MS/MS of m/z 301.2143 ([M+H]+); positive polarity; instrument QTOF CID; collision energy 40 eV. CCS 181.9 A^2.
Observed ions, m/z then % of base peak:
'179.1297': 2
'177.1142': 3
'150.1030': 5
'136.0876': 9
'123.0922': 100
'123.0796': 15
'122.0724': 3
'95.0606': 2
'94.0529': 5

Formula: C16H24N6
Smiles: Cc1nccc(N2CCN(Cc3c(C)nn(C)c3C)CC2)n1
